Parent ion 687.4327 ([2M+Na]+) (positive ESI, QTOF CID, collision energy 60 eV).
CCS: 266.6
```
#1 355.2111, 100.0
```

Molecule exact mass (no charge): 332.2212. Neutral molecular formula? C18H28N4O2.
